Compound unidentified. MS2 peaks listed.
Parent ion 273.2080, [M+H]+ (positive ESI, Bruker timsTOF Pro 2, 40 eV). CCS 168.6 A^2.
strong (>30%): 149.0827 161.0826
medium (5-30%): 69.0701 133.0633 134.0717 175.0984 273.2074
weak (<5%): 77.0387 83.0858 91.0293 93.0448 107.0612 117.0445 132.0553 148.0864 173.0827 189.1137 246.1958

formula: C16H24N4
smiles: CCCC1CCCN(c2nnc(C)c(C)c2C#N)CC1
name: 5,6-dimethyl-3-(4-propylazepan-1-yl)pyridazine-4-carbonitrile
